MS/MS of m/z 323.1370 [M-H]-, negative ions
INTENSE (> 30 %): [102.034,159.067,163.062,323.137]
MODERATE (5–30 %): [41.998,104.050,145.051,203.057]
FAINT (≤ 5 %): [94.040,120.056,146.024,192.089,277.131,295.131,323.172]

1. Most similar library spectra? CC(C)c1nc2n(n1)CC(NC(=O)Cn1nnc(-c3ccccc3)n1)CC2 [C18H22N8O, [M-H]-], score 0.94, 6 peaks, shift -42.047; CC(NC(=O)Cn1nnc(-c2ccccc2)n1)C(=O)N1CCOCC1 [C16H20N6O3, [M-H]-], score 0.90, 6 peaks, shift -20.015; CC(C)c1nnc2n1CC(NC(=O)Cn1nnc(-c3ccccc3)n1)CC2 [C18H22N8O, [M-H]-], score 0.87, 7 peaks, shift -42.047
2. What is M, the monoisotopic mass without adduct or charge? 324.1447
3. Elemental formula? C15H16N8O
4. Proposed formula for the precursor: C15H15N8O-
5. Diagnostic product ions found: 41.998 = cyanate
6. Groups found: amide; benzene ring
7. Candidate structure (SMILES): O=C(Cn1nnc(-c2ccccc2)n1)NC1CCc2ncnn2C1
8. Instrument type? Orbitrap ID-X
9. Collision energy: 20% (normalized)
